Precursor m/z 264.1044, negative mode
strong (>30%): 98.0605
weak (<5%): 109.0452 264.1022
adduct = [M-H]-
formula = C14H16FNO3
groups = carboxylic acid; amide; benzene ring; aryl fluoride
smiles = CN(CCc1ccc(F)cc1)C(=O)C1(C(=O)O)CC1
instrument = Bruker timsTOF Pro 2
collision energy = stepped 20/40/60 eV
ccs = 161.4
